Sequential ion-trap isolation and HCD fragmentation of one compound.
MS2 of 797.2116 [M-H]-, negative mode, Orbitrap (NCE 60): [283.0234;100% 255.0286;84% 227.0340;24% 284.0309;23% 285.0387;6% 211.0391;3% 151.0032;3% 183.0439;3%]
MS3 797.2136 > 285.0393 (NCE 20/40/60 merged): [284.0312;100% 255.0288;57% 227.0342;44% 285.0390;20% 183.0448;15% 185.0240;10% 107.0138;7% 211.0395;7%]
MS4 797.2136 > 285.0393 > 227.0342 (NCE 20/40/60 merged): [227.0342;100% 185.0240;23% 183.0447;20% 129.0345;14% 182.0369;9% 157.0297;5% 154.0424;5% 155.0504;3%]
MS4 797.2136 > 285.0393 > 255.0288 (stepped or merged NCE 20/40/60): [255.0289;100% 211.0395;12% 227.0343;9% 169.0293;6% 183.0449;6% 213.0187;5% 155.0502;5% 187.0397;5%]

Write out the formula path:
C35H41O21- -(C20H32O15)-> C15H9O6- -(C2H2O2)-> C13H7O4-
C35H41O21- -(C20H32O15)-> C15H9O6- -(CH2O)-> C14H7O5-
1. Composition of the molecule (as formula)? C35H42O21
2. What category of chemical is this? Phenylpropanoids and polyketides > Flavonoids > Flavonoid glycosides
3. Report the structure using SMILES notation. CC(=O)OCC1OC(Oc2c(-c3ccc(O)cc3)oc3cc(OC4OC(CO)C(O)C(O)C4O)cc(O)c3c2=O)C(OC2OC(C)C(O)C(O)C2O)C(O)C1O
